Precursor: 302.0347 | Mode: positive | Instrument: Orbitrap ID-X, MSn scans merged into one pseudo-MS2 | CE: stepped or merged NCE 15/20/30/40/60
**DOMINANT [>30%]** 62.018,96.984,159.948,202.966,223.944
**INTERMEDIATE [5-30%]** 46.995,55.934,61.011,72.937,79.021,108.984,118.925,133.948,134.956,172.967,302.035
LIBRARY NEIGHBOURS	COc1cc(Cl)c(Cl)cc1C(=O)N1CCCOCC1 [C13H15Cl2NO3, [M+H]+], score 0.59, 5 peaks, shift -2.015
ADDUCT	[M+H]+
FORMULA	C13H13Cl2NO3
SMILES	COc1cc(Cl)c(Cl)cc1C(=O)N1C2COCC1C2
